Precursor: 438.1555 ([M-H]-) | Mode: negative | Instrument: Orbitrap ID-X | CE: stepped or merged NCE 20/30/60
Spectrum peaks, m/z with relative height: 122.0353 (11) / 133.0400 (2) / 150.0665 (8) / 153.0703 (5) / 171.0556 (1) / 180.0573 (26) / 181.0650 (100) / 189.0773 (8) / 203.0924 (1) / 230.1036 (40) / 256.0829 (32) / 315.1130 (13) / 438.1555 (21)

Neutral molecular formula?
C25H21N5O3
Candidate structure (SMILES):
Cc1cc(NC(=O)C2c3ccccc3Oc3ccccc32)n(-c2nc(=O)c3c([nH]2)CCC3)n1
